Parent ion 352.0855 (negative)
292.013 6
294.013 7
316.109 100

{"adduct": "[M+Cl]-", "neutral_mass": "317.1164", "formula": "C19H15N3O2", "rdbe": "14", "smiles": "O=C(NCc1ccc(-c2ccoc2)nc1)c1c[nH]c2ccccc12", "instrument": "Orbitrap ID-X", "collision_energy": "20% (normalized)"}
